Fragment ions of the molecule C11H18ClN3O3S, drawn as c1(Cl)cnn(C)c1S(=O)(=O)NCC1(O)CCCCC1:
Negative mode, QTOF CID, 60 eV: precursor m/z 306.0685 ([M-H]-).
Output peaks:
+++ [> 30 %]:
72.9726 77.9659 [NO2S-] 87.9961 115.0063 [C4H4ClN2-]
++ [5–30 %]:
193.9798 [C4H5ClN3O2S-]
